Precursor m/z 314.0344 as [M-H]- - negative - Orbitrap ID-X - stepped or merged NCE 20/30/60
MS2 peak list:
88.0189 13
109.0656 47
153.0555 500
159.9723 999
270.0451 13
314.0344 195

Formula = C14H15Cl2NO3
Smiles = c1c(Cl)cc(Cl)cc1NC(=O)C1CCCCC1C(=O)O
Name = (1R,2S)-VU0155041
